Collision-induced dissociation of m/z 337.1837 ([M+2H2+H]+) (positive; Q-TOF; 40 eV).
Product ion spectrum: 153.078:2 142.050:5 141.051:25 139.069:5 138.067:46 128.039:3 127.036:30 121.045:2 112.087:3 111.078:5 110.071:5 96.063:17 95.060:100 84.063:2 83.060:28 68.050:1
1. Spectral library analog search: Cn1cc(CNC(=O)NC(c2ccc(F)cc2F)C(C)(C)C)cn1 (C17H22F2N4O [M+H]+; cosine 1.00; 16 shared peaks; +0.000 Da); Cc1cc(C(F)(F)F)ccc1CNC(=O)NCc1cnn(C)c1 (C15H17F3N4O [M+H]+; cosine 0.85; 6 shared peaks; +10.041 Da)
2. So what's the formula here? C17H18F2N4O
3. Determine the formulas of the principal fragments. 138.067 C6H8N3O+, 110.071 C5H8N3+, 95.060 C5H7N2+
4. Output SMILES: O=C(c1c[nH]nc1-c1c(F)cccc1F)N1CCN2CCC1CC2
